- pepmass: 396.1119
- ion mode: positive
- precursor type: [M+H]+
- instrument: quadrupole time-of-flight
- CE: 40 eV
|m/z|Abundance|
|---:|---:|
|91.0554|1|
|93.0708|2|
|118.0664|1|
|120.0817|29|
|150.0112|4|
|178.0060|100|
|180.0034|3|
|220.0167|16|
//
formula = C21H18ClN3O3
smiles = Cc1onc(-c2ccccc2Cl)c1C(=O)NCC(=O)N1Cc2ccccc2C1
